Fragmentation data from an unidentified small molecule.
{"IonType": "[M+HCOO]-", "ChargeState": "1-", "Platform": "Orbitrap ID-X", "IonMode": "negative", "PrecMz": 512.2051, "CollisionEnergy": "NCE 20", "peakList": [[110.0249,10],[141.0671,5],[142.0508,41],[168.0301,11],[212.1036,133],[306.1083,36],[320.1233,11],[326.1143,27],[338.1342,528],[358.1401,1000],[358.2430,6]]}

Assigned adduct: [M+HCOO]-. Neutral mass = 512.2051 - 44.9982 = 467.2069 Da.
Within 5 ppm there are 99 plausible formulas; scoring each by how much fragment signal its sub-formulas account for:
C22H30FN3O7 +0.3 ppm, 99%
C26H33N3OS2 +0.8 ppm, 99%
C20H30ClF4N5O -1.3 ppm, 100%
C24H35FNO3PS +2.1 ppm, 100%
C21H28F3N7S -2.1 ppm, 100%
Both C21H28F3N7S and C22H30FN3O7 rationalize the MS/MS pattern to the same extent, and the correct formula is C22H30FN3O7 (+0.3 ppm, RDBE 9).
Annotated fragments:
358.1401 C18H20N3O5-, loss of C5H11FO4
338.1342 C15H20N3O6-, loss of C8H11FO3
306.1083 C14H16N3O5-, loss of C9H15FO4
212.1036 C9H14N3O3-, loss of C14H17FO6
142.0508 C6H8NO3-, loss of C17H23FN2O6
Rough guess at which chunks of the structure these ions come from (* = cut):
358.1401 *C(=O)C(*)NC(=O)C(C)NC(=O)C(NC(=O)OCc1ccccc1)C(C)C
338.1342 *CC(=O)C(CC(=O)OC)NC(=O)C(C)NC(=O)C(NC(*)=O)C(C)C
212.1036 *NC(=O)C(C)NC(=O)C(NC(*)=O)C(C)C
Assigned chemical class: Peptidomimetics / Hybrid peptides
The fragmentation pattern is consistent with COC(=O)CC(NC(=O)C(C)NC(=O)C(NC(=O)OCc1ccccc1)C(C)C)C(=O)CF, formula C22H30FN3O7.
Heads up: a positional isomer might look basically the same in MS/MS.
